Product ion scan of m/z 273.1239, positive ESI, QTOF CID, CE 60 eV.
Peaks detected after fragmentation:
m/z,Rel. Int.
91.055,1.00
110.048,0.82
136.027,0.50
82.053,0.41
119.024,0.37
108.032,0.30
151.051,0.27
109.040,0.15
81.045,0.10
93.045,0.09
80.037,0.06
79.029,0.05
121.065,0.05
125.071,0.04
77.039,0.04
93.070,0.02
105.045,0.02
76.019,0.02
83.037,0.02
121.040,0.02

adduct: [M+H]+
formula: C15H16N2O3
smiles: COc1ccc(NC(=O)Cc2ccccc2OC)cn1
